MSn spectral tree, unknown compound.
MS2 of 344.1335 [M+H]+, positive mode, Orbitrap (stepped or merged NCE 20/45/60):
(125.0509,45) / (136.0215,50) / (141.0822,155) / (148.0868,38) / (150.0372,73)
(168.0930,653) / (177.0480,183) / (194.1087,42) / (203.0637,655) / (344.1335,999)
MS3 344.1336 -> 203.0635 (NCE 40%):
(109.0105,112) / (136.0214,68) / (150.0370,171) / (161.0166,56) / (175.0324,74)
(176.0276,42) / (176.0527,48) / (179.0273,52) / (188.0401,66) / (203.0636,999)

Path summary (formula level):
C17H19FN5S+ -(C6H8FN3)-> C11H11N2S+
FORMULA	C17H18FN5S
SMILES	Cc1nc(C)c(F)c(N2CCN(c3nc4ccccc4s3)CC2)n1
